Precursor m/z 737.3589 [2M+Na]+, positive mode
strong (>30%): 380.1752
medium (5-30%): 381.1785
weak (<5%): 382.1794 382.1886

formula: C20H24FN3O2
instrument: Bruker timsTOF Pro 2
collision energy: 20 eV
ccs: 271.8
